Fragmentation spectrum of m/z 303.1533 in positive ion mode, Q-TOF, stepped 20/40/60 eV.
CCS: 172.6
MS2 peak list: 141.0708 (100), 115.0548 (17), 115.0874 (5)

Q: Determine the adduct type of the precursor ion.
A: [M+H]+
Q: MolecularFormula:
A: C17H22N2OS
Q: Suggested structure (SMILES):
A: C(N)(CCSC)C(=O)N(C)Cc1cccc2ccccc12
